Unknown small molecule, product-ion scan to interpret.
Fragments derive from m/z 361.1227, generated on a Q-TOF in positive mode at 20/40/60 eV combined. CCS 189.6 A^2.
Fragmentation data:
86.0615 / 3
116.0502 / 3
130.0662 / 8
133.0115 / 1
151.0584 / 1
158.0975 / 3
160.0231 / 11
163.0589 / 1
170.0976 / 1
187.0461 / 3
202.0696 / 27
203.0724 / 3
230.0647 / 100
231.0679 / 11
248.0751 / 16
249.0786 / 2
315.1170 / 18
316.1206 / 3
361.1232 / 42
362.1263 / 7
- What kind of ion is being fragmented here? [M+H]+
- Identify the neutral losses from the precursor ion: CH2O2 (formic acid (or H2O + CO)) to 315.1170
- Molecular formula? C18H20N2O4S
- Suggested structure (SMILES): CC(C)c1ccc(-c2nc(C(=O)N3CCOCC3C(=O)O)cs2)cc1
